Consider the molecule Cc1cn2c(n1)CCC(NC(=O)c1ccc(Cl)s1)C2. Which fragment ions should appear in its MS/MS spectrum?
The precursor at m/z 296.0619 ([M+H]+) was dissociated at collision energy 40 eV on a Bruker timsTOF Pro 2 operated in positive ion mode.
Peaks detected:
m/z,relative abundance,assignment
95.0615,9,C5H7N2+
96.0689,9,C5H8N2+
109.0769,7,C6H9N2+
116.9569,3,C4H2ClS+
120.0692,10,
133.0771,13,
135.0926,71,C8H11N2+
144.9517,100,C5H2ClOS+
153.1031,10,
178.0983,2,C9H12N3O+
296.0634,14,C13H15ClN3OS+
CCS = 168.3
